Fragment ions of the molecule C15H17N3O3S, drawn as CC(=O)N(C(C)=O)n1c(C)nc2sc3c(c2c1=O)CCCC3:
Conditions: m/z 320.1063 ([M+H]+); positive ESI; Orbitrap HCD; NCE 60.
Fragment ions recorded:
S over 30%: 221.0744 [C11H13N2OS+] 219.0588 [C11H11N2OS+] 191.0637 [C10H11N2S+] | M 5 to 30%: 180.0477 236.0853 [C11H14N3OS+] 207.0713 220.0665 [C11H12N2OS+] 176.0528 | W up to 5%: 278.0960 [C13H16N3O2S+] 178.0323 192.0347 [C9H8N2OS+] 165.0368
